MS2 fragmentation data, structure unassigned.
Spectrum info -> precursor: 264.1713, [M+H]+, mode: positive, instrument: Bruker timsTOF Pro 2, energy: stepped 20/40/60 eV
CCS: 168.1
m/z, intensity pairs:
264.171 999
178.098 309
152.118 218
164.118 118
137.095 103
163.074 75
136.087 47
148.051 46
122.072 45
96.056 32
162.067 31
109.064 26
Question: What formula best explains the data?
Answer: C14H21N3O2
Question: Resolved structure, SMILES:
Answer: CC(C)(C)c1ncc(NC(=O)C2CCCOC2)cn1
